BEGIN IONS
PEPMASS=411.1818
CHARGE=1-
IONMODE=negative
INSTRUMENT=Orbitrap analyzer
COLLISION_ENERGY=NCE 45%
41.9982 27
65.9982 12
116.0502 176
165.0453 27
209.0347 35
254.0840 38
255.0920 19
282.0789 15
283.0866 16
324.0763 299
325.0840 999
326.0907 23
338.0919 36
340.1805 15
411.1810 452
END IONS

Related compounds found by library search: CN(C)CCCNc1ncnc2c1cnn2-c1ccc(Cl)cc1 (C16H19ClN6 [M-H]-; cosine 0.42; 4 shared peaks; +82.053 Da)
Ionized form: [M-H]-
What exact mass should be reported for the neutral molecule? 412.1899
Deduce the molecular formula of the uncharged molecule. C25H24N4O2
What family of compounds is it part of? Indoles and derivatives / N-alkylindoles
Structure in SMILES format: CN(C)CCCn1cc(C2=C(c3c[nH]c4ccccc34)C(=O)NC2=O)c2ccccc21
What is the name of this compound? bisindolylmaleimide i
